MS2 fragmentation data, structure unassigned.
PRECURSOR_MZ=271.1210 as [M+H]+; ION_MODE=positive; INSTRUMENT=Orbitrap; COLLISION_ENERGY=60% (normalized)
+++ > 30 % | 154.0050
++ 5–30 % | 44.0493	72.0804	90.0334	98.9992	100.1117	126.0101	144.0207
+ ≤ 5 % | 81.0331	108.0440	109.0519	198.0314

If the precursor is [M+H]+, then M = 271.1210 - 1.0073 = 270.1137 Da.
Formula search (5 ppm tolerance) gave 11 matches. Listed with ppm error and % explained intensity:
C13H19ClN2O2 +0.8 ppm, 100%
C12H19N2O3P +1.5 ppm, 100%
C11H15FN4O3 +3.4 ppm, 100%
Both C13H19ClN2O2 and C12H19N2O3P annotate the same product ions, yet the formula is C13H19ClN2O2 (+0.8 ppm, RDBE 5).
Reading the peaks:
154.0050 C7H5ClNO+, loss of C6H15NO
126.0101 C6H5ClN+, loss of C7H15NO2
100.1117 C6H14N+, loss of C7H6ClNO2
72.0804 C4H10N+, loss of C9H10ClNO2
44.0493 C2H6N+, loss of C11H14ClNO2
Q: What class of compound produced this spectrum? Benzoic acids and derivatives
Confirmed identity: Chloroprocaine, C13H19ClN2O2, CCN(CC)CCOC(=O)c1ccc(N)cc1Cl
Alternative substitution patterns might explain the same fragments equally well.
